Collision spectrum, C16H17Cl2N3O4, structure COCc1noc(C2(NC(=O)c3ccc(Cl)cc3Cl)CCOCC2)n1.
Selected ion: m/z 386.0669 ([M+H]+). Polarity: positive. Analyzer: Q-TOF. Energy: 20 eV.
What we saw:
82.066 5 C5H8N+
172.956 100 C7H3Cl2O+
197.092 18 C9H13N2O3+
254.014 14 C12H10Cl2NO+
272.025 36 C12H12Cl2NO2+
386.067 14 C16H18Cl2N3O4+
